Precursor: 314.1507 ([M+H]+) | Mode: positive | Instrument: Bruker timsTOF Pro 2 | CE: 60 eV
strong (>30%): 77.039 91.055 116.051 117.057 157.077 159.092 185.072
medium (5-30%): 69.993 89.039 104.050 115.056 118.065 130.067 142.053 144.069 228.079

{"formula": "C17H19N3O3", "smiles": "Cn1nc(-c2ccccc2)cc1C(=O)NC1CCCC1C(=O)O"}
